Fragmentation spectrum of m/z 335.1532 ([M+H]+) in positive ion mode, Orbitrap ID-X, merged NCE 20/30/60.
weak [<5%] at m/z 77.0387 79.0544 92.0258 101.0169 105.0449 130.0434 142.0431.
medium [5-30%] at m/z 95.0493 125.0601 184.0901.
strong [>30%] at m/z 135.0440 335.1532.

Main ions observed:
184.0901 C8H14N3S+, 135.0440 C8H7O2+, 95.0493 C6H7O+
Ion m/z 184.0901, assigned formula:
C8H14N3S+
Interpret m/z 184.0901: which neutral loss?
C8H9NO2
Notable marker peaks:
135.0440 = methylenedioxybenzyl or methoxybenzoyl
Neutral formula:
C16H22N4O2S
RDBE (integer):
8
Which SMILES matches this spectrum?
C(NC(=O)c1ccc(OC)cc1)c1nnc(SC)n1CCCC
